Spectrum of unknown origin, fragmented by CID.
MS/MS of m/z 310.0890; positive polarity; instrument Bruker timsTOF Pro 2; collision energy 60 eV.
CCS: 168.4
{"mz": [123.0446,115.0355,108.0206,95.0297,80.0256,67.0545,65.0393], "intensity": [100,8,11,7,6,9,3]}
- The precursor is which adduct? [M+H]+
- What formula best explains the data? C15H13F2NO4
- Functional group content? carboxylic acid; amide; benzene ring; furan; aryl fluoride
- Structure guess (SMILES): CCc1ccc(C(=O)NC(C(=O)O)c2ccc(F)c(F)c2)o1
